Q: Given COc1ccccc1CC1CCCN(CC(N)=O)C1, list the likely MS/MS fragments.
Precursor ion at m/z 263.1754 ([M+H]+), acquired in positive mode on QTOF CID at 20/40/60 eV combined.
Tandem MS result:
over 30% | 218.155,263.176
5 to 30% | 91.054,121.065
